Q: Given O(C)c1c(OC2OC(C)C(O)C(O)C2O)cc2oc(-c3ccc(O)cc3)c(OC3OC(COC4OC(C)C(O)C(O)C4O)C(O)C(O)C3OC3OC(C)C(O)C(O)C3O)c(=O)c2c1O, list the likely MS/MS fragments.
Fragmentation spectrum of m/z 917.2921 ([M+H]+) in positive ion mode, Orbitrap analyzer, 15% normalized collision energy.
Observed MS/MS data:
+++ (>30%)	317.066 463.123 [C22H23O11+]
++ (5-30%)	85.028 [C4H5O2+] 129.054 [C6H9O3+] 147.064 [C6H11O4+] 625.175
+ (<5%)	239.091 771.234 [C34H43O20+]
